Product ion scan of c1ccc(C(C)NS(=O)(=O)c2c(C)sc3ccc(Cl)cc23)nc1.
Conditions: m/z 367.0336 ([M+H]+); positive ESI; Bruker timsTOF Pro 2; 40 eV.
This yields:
# m/z;Int.
196.982;8
185.039;4
180.988;8
106.066;100
78.034;9
CCS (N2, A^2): 178.9
